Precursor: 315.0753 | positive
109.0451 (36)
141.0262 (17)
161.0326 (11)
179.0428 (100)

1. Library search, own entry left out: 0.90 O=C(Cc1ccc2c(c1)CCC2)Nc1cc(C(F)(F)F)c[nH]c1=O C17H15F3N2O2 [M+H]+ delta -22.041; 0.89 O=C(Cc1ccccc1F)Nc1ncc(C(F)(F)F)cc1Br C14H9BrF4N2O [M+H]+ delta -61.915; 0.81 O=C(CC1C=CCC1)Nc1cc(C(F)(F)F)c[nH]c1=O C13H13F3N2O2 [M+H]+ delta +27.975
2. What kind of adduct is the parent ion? [M+H]+
3. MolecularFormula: C14H10F4N2O2
4. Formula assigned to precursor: C14H11F4N2O2+
5. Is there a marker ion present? 109.0451 = fluorobenzyl
6. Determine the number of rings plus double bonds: 9
7. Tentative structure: O=C(Cc1ccc(F)cc1)Nc1cc(C(F)(F)F)c[nH]c1=O
8. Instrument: Bruker timsTOF Pro 2
9. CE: 40 eV
10. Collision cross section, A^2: 165.2
